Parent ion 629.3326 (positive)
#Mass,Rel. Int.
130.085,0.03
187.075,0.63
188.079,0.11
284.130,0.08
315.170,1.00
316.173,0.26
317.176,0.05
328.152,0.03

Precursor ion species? [2M+H]+. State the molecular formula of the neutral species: C18H22N2O3. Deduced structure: CC(C)c1ccc2occ(C(=O)NC3CCC(=O)N(C)C3)c2c1. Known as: N-(1-methyl-6-oxopiperidin-3-yl)-5-(propan-2-yl)-1-benzofuran-3-carboxamide. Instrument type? Bruker timsTOF Pro 2. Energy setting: 20/40/60 eV combined. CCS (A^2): 238.8.
